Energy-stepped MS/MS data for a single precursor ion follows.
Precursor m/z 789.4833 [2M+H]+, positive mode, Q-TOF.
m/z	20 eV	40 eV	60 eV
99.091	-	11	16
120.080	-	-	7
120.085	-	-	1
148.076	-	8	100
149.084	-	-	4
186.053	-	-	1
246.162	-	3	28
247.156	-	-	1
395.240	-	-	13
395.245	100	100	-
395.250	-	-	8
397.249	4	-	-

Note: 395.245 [C23H31N4O2+] is the top peak at low CE, replaced by 148.076 [C9H10NO+] once the energy is high.
FRAGMENTS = 395.245 C23H31N4O2+; 246.162 C14H20N3O+; 148.076 C9H10NO+; 99.091 C5H11N2+
FORMULA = C23H30N4O2
SMILES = CN(C)c1cccc(C(=O)N2CCN(CC(=O)Nc3c(C)cccc3C)CC2)c1
